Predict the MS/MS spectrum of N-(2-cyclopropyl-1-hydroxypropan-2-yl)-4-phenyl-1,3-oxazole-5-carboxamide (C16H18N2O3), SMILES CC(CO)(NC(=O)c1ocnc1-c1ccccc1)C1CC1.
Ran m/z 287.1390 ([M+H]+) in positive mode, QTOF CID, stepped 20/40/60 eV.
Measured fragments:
strong (over 30%): m/z 189.066 [C10H9N2O2+] 172.040 [C10H6NO2+] 116.050 [C8H6N+] 89.039
medium (5 to 30%): m/z 287.139 [C16H19N2O3+] 162.017 144.045 [C9H6NO+] 117.034 106.066 [C7H8N+] 91.055 81.070 [C6H9+] 79.054 [C6H7+]
weak (up to 5%): m/z 273.123 [C15H17N2O3+] 99.080 [C6H11O+] 95.086 77.039 [C6H5+]
Collision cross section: 164.8
